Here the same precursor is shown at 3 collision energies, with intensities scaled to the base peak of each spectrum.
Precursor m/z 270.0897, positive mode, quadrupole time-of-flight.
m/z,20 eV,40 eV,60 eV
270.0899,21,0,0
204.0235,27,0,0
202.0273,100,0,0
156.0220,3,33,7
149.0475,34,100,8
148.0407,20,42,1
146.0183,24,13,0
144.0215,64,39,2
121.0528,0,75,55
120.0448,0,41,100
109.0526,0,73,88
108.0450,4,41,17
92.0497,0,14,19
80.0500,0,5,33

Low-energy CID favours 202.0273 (C8H9ClNO3+), whereas high-energy CID favours 120.0448 (C7H6NO+).
Adduct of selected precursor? [M+H]+. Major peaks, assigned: 202.0273 C8H9ClNO3+, 156.0220 C7H7ClNO+, 149.0475 C8H7NO2+, 148.0407 C8H6NO2+, 144.0215 C6H7ClNO+, 121.0528 C7H7NO+, 120.0448 C7H6NO+, 108.0450 C6H6NO+. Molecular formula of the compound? C13H16ClNO3. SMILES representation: c1(OC2CCCC2)ccc(NC(=O)CO)cc1Cl.
